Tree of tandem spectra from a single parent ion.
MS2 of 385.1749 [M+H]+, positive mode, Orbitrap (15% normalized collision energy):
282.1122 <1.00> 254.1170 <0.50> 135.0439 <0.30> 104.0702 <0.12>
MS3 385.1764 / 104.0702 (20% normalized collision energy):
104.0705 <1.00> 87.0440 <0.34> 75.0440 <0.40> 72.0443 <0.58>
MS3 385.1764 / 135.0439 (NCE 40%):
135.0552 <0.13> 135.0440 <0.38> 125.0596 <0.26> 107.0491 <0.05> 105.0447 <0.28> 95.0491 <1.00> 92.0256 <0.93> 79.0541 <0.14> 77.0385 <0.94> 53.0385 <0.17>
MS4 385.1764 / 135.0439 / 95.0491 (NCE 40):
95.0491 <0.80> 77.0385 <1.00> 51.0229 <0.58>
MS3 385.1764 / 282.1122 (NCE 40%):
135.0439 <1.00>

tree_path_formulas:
C21H25N2O5+, minus C17H15NO3 gives C4H10NO2+
C21H25N2O5+, minus C13H18N2O3 gives C8H7O2+, minus C2O gives C6H7O+
C21H25N2O5+, minus C4H9NO2 gives C17H16NO3+
Q: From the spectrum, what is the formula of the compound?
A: C21H24N2O5
Q: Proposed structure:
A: c1ccccc1CC(NC(=O)c1ccc(OC)cc1)C(=O)NCCC(=O)OC
